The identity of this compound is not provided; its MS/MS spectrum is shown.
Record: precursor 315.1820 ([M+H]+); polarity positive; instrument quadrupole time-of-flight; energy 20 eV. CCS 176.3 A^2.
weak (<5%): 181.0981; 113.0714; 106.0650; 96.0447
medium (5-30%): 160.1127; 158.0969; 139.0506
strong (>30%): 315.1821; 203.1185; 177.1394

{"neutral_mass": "314.1743", "fragments": "203.1185 C12H15N2O+; 177.1394 C11H17N2+; 160.1127 C11H14N+; 158.0969 C11H12N+; 139.0506 C6H7N2O2+", "formula": "C17H22N4O2", "rdbe": "9", "name": "3-(3,5-dimethyl-1,2-oxazol-4-yl)-1-[(1-phenylpyrrolidin-3-yl)methyl]urea", "smiles": "Cc1noc(C)c1NC(=O)NCC1CCN(c2ccccc2)C1"}
